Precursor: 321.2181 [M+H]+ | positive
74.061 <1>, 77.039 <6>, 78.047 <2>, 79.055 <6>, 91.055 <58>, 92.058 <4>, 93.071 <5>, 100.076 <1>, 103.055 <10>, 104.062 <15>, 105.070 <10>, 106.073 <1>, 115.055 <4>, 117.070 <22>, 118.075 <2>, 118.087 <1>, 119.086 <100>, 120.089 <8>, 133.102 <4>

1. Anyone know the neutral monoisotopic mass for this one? 320.2100
2. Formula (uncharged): C18H28N2O3
3. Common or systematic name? N-[1-(4-ethylphenyl)-2-methylpropyl]-2-(hydroxymethyl)morpholine-4-carboxamide
4. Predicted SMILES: CCc1ccc(C(NC(=O)N2CCOC(CO)C2)C(C)C)cc1
5. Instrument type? Bruker timsTOF Pro 2
6. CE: 60 eV
7. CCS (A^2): 180.7
